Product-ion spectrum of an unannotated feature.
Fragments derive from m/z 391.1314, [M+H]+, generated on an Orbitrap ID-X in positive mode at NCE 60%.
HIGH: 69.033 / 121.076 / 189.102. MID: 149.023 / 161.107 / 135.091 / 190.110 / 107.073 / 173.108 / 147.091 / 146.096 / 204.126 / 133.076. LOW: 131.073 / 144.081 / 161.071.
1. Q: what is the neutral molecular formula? C19H22N2O5S
2. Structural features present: lactam, methoxy, aniline nitrogen, sulfonamide, benzene ring
3. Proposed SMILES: COc1ccc(S(=O)(=O)Nc2ccc(N3CCCC3=O)c(C)c2)cc1OC
